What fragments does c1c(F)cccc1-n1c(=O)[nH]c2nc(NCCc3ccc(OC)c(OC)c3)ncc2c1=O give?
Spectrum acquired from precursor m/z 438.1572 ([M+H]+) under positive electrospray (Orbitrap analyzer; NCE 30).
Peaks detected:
mz,intensity
150.0675,9
165.0911,100
